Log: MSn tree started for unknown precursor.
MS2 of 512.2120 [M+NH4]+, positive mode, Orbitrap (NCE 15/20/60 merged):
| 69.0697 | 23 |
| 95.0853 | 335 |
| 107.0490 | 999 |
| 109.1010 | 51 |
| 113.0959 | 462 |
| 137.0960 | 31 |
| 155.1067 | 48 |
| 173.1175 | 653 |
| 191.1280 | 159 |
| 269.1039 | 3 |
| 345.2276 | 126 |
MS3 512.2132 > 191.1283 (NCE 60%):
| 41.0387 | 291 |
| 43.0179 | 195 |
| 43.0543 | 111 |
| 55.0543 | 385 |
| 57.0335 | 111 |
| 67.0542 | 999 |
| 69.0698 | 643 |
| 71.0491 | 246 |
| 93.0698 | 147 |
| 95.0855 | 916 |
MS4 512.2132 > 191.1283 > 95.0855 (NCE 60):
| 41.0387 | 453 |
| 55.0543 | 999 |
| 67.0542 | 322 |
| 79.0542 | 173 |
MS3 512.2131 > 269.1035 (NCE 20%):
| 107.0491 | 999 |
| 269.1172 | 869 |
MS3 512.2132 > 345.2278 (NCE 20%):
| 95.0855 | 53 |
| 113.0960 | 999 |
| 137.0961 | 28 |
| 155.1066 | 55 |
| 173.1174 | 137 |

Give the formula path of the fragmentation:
C24H34NO11+ -(C11H17NO5)-> C13H17O6+
Formula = C24H30O11
Class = Carbohydrates and carbohydrate conjugates
Smiles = CC(O)C(O)(Cc1ccc(O)cc1)C(=O)OCc1ccc(OC2OC(CO)C(O)C(O)C2O)cc1
Name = challenge-204
